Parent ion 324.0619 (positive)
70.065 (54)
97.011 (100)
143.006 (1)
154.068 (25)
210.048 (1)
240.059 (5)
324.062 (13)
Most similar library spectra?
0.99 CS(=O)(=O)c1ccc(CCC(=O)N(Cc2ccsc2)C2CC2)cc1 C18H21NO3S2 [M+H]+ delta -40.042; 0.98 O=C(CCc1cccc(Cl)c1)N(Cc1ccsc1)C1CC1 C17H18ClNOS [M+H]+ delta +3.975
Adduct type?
[M+H]+
Candidate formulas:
C16H15ClFNOS (-0.2 ppm), C8H11ClFN7O4 (+0.4 ppm), C16H9N3O5 (+1.2 ppm), C10H15Cl2N5O3 (-1.8 ppm), C13H16ClF2NO2S (-3.7 ppm); 37 CHNOPSFCl formulas within 5 ppm
Give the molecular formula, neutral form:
C16H15ClFNOS
Which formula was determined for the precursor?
C16H16ClFNOS+
Mass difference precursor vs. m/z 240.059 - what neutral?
C4H4S
Structure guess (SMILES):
O=C(Cc1c(F)cccc1Cl)N(Cc1ccsc1)C1CC1
MS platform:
Orbitrap ID-X
CE:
20% (normalized)
